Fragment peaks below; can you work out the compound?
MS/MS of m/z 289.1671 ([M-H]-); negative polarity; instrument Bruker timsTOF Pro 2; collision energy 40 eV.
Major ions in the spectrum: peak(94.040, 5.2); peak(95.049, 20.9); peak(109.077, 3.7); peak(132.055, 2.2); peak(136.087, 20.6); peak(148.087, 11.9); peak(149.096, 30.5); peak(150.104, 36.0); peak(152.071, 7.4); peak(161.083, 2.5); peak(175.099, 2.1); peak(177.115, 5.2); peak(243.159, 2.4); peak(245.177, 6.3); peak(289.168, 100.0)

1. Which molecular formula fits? C15H22N4O2
2. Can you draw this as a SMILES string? O=C(O)C12CC1CCCN2Cc1nnc2n1CCCCC2
